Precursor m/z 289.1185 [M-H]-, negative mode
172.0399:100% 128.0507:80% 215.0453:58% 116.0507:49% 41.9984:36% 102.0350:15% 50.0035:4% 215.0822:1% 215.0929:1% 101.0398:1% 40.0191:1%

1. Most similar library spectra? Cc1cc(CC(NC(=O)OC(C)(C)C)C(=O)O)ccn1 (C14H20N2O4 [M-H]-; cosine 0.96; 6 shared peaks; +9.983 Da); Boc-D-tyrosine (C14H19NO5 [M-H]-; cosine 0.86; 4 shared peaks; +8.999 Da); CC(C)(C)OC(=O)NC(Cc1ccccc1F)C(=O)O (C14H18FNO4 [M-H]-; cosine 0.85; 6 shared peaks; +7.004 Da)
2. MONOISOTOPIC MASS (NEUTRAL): 290.1267
3. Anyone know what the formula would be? C15H18N2O4
4. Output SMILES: CC(C)(C)OC(=O)NC(Cc1ccccc1C#N)C(=O)O
5. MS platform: Orbitrap ID-X, MSn scans merged into one pseudo-MS2
6. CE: merged NCE 15/20/40/60
